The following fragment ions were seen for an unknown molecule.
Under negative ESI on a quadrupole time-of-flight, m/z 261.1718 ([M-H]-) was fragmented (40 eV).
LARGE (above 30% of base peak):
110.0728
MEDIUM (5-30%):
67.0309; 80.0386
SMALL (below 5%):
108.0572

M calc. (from [M-H]-): 261.1718 + 1.0073 = 262.1791 Da
8 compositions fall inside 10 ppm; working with C14H22N4O (-1.1 ppm; RDBE 6).
So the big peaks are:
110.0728 C5H8N3-, loss of C9H13NO
108.0572 C5H6N3-, loss of C9H15NO
80.0386 C4H4N2-, loss of C10H17N2O
67.0309 C3H3N2-, loss of C11H18N2O
The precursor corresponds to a C14H22N4O species with structure CN(Cc1cc[nH]n1)C(=O)NCC1(C2CC2)CCC1.
